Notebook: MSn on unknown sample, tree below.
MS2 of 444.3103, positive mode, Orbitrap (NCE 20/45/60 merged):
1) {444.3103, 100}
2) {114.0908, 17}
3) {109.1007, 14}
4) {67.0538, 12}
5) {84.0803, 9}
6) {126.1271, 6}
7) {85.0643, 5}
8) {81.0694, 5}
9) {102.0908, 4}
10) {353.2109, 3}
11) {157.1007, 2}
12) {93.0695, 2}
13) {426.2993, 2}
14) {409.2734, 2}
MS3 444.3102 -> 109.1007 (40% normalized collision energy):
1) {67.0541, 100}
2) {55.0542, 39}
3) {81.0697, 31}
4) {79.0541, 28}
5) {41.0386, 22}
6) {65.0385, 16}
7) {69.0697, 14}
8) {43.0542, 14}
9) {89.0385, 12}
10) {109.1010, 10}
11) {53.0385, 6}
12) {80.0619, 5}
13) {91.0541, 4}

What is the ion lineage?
C27H42NO4+ -(C19H29NO4)-> C8H13+
ADDUCT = [M+H]+
FORMULA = C27H41NO4
NAME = Yibeissine
SMILES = CC1=C2C(O)C3C(CC(=O)C4CC(O)CCC43C)C2CCC12OC1CC(C)CNC1C2C
